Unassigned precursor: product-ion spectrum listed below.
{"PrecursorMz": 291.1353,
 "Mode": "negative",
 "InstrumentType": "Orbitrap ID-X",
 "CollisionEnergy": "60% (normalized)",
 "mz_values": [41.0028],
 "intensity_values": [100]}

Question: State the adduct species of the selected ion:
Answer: [M-H]-
Question: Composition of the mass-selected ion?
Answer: C15H19N2O4-
Question: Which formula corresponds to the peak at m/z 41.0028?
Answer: C2HO-
Question: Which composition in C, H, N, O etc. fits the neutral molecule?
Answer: C15H20N2O4
Question: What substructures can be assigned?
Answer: carboxylic acid; amide; piperidine
Question: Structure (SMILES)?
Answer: CCC1(C(=O)N2CCC(c3cc(C(=O)O)on3)CC2)CC1
